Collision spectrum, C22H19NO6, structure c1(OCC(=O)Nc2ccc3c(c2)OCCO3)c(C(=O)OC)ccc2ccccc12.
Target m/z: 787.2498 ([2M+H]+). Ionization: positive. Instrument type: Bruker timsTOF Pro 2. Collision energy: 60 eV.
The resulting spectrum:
162.056	3
164.072	56
185.059	4
190.049	6
192.065	28
318.114	32
334.108	100
362.105	20
Collision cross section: 278.2
